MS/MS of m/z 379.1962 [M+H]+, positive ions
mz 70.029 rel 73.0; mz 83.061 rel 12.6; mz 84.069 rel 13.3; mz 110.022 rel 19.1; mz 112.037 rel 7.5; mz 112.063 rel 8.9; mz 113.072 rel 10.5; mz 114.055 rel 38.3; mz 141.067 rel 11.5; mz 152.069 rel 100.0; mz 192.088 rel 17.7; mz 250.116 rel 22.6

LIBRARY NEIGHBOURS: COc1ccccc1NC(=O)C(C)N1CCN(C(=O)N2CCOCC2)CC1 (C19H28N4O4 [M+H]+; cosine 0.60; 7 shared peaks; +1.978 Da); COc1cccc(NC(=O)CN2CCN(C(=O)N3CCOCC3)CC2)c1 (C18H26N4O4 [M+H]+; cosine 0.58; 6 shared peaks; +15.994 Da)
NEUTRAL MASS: 378.1879
CANDIDATE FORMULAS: C16H25F3N4O3 (+2.8 ppm), C15H27FN4O6 (-6.7 ppm), C16H31FN4OS2 (-9.0 ppm); 69 CHNOPSFCl formulas within 10 ppm
FORMULA: C16H25F3N4O3
FRAGMENTS: 250.116 C10H15F3N3O+; 152.069 C6H9F3N+; 114.055 C5H8NO2+; 110.022 C3H3F3N+; 70.029 C3H4NO+
SMILES: O=C1C(N2CCN(C(=O)N3CCOCC3)CC2)CCCN1CC(F)(F)F
INSTRUMENT: Bruker timsTOF Pro 2
COLLISION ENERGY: 60 eV
CCS: 187.2
